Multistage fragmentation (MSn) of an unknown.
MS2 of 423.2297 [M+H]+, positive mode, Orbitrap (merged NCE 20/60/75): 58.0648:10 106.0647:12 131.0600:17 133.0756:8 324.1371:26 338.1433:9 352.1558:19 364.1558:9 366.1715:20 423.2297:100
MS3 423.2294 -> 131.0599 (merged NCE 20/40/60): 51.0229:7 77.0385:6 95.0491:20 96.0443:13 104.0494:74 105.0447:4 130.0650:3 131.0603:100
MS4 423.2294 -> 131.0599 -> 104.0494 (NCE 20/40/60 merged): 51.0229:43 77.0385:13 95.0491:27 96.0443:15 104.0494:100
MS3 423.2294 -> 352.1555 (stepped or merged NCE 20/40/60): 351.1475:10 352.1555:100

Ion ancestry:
C26H27N6+ -(C4H9N)-> C22H18N5+
Q: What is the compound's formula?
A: C26H26N6
Q: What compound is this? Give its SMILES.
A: c12cc(-c3nc4ccc(N5CCN(C)CC5)cc4[nH]3)ccc1nc(-c1ccc(C)cc1)[nH]2
